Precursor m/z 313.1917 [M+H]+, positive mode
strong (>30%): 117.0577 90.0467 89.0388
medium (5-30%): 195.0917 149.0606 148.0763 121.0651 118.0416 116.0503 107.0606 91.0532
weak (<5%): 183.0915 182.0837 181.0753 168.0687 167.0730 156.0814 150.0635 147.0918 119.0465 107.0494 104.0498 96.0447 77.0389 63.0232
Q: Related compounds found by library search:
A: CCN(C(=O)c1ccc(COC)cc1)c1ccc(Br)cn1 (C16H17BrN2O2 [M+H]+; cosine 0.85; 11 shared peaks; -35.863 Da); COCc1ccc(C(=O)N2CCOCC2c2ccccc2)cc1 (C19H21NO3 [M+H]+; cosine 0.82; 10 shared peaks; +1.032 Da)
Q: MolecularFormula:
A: C19H24N2O2
Q: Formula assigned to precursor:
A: C19H25N2O2+
Q: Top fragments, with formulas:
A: 117.0577 C8H7N+, 90.0467 C7H6+, 89.0388 C7H5+
Q: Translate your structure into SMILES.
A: c1(C(=O)N(CC(C)(C)C)c2cccnc2)ccc(COC)cc1
Q: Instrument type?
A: Bruker timsTOF Pro 2
Q: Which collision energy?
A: 60 eV
Q: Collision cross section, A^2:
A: 182.7
